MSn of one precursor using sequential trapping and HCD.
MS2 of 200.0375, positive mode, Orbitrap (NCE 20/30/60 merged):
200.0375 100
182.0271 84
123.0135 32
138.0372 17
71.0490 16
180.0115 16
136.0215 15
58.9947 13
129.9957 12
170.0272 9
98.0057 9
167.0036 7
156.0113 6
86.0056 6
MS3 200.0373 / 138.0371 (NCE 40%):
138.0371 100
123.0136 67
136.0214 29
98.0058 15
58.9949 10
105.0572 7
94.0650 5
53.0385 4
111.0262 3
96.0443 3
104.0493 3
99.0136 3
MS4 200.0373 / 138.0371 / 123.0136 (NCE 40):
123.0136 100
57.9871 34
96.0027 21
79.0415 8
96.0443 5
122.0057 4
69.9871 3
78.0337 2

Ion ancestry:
C8H10NO3S+, minus CH2O3 gives C7H8NS+, minus CH3 gives C6H5NS+
adduct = [M+H]+
formula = C8H9NO3S
name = 2-(oxolan-2-yl)-1,3-thiazole-5-carboxylic acid
smiles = C1(c2ncc(C(=O)O)s2)CCCO1
